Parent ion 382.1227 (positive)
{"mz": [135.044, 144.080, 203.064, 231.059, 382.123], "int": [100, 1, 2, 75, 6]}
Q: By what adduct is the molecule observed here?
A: [M+H]+
Q: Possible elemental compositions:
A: C20H19N3O3S (+1.9 ppm), C17H26ClF2NS2 (-2.4 ppm), C12H24ClN7OS2 (-4.7 ppm); 67 CHNOPSFCl formulas within 5 ppm
Q: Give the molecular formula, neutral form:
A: C20H19N3O3S
Q: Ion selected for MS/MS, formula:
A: C20H20N3O3S+
Q: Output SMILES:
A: c1cc(CNC(=O)CSc2nccn2-c2ccccc2C)cc2c1OCO2
Q: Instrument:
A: Orbitrap ID-X
Q: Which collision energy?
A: NCE 30%
